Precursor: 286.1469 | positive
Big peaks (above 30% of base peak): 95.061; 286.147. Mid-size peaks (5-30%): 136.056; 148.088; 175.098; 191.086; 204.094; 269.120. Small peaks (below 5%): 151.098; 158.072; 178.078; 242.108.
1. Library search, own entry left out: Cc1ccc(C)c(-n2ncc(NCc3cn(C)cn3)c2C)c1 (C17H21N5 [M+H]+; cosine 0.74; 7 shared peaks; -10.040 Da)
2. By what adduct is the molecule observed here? [M+H]+
3. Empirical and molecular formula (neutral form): C15H16FN5
4. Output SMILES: Cc1c(NCc2ccnn2C)cnn1-c1ccccc1F
5. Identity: 1-(2-fluorophenyl)-5-methyl-N-[(1-methyl-1H-pyrazol-5-yl)methyl]-1H-pyrazol-4-amine
6. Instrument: Bruker timsTOF Pro 2
7. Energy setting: 20 eV
8. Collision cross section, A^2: 166.0
